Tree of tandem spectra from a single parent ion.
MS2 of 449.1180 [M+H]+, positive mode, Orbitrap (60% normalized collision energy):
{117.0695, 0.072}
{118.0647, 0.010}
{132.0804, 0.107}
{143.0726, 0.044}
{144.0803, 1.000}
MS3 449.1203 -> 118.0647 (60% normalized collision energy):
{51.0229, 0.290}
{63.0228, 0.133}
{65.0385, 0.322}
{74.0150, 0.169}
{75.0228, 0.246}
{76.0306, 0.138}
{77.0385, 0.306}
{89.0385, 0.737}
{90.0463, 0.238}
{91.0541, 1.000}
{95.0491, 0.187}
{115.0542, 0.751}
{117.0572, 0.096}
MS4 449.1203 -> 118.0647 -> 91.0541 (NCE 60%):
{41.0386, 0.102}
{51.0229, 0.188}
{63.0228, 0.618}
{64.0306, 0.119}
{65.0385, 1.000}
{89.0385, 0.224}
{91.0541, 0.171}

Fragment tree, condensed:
C21H25N2O5S2+ -(C13H17NO5S2)-> C8H8N+ -(CHN)-> C7H7+
{"formula": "C21H24N2O5S2", "smiles": "COc1ccc(S(=O)(=O)C2CS(=O)(=O)CC2NCCc2c[nH]c3ccccc23)cc1"}
